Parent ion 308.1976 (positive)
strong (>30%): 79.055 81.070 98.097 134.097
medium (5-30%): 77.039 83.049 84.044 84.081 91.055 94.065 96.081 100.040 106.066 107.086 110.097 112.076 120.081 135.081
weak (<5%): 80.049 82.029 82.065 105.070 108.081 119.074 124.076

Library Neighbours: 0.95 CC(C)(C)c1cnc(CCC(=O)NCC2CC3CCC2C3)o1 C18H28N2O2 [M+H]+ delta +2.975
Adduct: [M+H]+
Neutral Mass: 307.1896
Candidate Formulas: C16H25N3O3 (+2.4 ppm), C14H30NO4P (-3.0 ppm), C14H22FN7 (-5.7 ppm), C10H26N7O2P (+5.7 ppm); 14 CHNOPSFCl formulas within 10 ppm
Formula: C16H25N3O3
Fragments: 134.097 C9H12N+, 98.097 C6H12N+, 81.070 C6H9+, 79.055 C6H7+, 77.039 C6H5+
Rdbe: 6
Smiles: CC1CN(C(=O)CCc2ncc(C(C)(C)C)o2)CC1C(N)=O
Instrument: Bruker timsTOF Pro 2
Collision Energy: 60 eV
Ccs: 178.1
